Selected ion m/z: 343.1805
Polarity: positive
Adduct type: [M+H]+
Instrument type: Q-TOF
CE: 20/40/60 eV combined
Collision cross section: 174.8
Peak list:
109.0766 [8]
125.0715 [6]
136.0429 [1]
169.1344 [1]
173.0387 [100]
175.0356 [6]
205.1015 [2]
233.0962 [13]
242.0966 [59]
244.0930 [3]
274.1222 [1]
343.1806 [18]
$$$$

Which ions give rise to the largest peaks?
242.0966 C10H16N3O2S+; 233.0962 C9H17N2O3S+; 125.0715 C6H9N2O+; 109.0766 C6H9N2+
Composition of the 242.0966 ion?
C10H16N3O2S+
Neutral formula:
C15H26N4O3S
What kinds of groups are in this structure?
amide; sulfonamide; pyrrolidine; pyrazole
Deduced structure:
c1(C)nn(C)c(C)c1S(=O)(=O)N1CCCC1C(=O)N(CC)CC
Proposed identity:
N,N-diethyl-1-[(1,3,5-trimethyl-1H-pyrazol-4-yl)sulfonyl]pyrrolidine-2-carboxamide
